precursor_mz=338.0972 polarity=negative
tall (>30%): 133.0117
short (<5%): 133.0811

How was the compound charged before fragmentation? [M-H]-. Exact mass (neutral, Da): 339.1041. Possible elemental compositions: C18H17N3O2S (+1.0 ppm), C13H12F3N7O (-3.1 ppm), C13H15F2N7S (-9.7 ppm); 72 CHNOPSFCl formulas within 10 ppm. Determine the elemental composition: C18H17N3O2S. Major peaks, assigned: 133.0117 C8H5S-. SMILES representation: O=C(Nc1ccc(N2CCOCC2)nc1)c1cc2ccccc2s1. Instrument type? Bruker timsTOF Pro 2. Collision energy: 40 eV. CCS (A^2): 188.9.
